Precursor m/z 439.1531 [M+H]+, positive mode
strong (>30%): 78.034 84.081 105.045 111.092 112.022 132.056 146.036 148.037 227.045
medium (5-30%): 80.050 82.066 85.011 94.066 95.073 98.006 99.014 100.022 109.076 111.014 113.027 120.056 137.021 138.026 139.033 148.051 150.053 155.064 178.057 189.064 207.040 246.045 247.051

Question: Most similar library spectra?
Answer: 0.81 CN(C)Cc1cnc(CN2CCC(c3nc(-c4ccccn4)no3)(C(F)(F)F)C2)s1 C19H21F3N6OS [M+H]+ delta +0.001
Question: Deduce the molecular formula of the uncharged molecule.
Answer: C19H21F3N6OS
Question: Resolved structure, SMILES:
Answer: CN(C)Cc1cnc(CN2CCC(c3nc(-c4cccnc4)no3)(C(F)(F)F)C2)s1
Question: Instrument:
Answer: Bruker timsTOF Pro 2
Question: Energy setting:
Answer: 60 eV
Question: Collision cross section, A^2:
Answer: 191.2
